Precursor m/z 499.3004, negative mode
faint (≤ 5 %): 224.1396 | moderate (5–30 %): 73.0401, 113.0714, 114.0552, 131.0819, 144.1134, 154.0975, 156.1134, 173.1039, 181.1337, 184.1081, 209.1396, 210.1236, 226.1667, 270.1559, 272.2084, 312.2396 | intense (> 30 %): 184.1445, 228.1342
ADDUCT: [M-H]-
CANDIDATE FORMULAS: C21H40N8O6 (+1.2 ppm), C25H48F3O2PS (+2.4 ppm), C31H45ClO3 (+3.9 ppm); 62 CHNOPSFCl formulas within 5 ppm
FORMULA: C21H40N8O6
CLASS: Organic Polymers / Polypeptides
GROUPS: carboxylic acid, amide, alcohol, primary amine, guanidine, pyrrolidine
SMILES: CC(O)C(N)C(=O)NC(CCCCN)C(=O)N1CCCC1C(=O)NC(CCCN=C(N)N)C(=O)O
NAME: Tuftsin
INSTRUMENT: Orbitrap ID-X
COLLISION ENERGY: NCE 60
